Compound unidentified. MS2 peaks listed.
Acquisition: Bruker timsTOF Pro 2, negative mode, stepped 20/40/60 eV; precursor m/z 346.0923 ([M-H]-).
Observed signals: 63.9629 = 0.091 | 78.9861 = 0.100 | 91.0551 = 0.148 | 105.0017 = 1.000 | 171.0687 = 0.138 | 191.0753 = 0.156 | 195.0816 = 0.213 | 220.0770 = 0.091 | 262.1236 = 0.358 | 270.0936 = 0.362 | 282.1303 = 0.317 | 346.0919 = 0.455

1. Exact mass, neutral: 347.0991
2. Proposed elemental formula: C18H18FNO3S
3. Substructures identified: amide; sulfone; benzene ring; aryl fluoride
4. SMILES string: O=C(NC(Cc1ccccc1)c1ccccc1F)C1CCS1(=O)=O
